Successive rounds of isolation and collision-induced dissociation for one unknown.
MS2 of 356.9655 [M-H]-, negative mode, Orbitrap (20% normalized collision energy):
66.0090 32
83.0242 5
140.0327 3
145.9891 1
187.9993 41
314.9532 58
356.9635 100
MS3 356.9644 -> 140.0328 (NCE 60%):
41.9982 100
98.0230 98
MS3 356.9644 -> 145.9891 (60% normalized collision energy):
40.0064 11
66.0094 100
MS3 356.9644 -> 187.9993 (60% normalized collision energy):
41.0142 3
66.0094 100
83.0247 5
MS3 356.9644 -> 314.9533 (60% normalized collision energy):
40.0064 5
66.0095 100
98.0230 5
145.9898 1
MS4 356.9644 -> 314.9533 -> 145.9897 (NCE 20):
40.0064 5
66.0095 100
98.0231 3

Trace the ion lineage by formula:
C11H10BrN4O3S- -(C2H2O)-> C9H8BrN4O2S- -(C7H6Br)-> C2H2N4O2S-
Q: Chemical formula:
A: C11H11BrN4O3S
Q: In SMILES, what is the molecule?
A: CC(=O)Nc1n[nH]c(S(=O)(=O)Cc2ccc(Br)cc2)n1
